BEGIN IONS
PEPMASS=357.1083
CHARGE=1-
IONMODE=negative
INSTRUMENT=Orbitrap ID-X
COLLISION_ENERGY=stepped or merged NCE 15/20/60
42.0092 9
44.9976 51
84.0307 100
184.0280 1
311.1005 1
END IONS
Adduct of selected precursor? [M+HCOO]-. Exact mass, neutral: 312.1102. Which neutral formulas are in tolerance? C12H17ClN6O2 (-0.2 ppm), C13H20F3O3P (-0.4 ppm), C9H20N4O6S (-0.8 ppm); 27 CHNOPSFCl formulas within 5 ppm. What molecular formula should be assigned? C12H17ClN6O2. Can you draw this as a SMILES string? C(C)Oc1cc(CNn2nnnc2N)cc(Cl)c1OCC.
